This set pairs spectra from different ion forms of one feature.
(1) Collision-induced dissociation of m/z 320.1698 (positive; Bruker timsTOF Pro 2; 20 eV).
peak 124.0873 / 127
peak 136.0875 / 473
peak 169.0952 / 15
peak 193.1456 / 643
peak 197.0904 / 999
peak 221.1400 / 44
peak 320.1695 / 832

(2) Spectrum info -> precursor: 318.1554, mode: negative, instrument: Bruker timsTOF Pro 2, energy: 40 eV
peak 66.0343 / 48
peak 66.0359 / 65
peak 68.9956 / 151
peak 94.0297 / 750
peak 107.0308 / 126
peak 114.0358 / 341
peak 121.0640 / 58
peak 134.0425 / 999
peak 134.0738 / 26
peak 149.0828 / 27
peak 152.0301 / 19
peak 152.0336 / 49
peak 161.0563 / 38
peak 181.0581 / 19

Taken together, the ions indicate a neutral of 319.1625 from 320.1698 as [M+H]+; 319.1627 from 318.1554 as [M-H]-.
Q: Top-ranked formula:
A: C13H20F3N5O
Q: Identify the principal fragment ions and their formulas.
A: from the [M+H]+ precursor, 221.1400 C11H17N4O+; 197.0904 C7H12F3N2O+; 136.0875 C7H10N3+; 124.0873 C6H10N3+
Q: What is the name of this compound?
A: 2-{[(5-cyclopropyl-4-methyl-4H-1,2,4-triazol-3-yl)methyl](methyl)amino}-N-(2,2,2-trifluoroethyl)propanamide
Q: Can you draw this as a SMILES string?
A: CC(C(=O)NCC(F)(F)F)N(C)Cc1nnc(C2CC2)n1C
